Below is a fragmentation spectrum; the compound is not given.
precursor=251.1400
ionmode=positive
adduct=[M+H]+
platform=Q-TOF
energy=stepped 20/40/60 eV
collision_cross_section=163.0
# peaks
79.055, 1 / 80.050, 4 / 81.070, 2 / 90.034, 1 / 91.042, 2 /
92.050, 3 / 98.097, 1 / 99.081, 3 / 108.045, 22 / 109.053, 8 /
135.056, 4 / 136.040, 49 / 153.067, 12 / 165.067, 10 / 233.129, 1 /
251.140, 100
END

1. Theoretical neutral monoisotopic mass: 250.1317
2. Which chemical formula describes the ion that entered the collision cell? C13H19N2O3+
3. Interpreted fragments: 165.067 C8H9N2O2+, 153.067 C7H9N2O2+, 136.040 C7H6NO2+, 109.053 C6H7NO+, 108.045 C6H6NO+
4. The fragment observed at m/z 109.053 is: C6H7NO+
5. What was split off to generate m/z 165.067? C5H10O
6. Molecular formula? C13H18N2O3
7. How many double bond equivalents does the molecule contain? 6
8. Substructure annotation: amide; phenol; pyridine
9. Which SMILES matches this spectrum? Cc1cc(C(=O)NCC2CCCOC2)cc(O)n1
10. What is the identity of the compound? 2-hydroxy-6-methyl-N-[(oxan-3-yl)methyl]pyridine-4-carboxamide
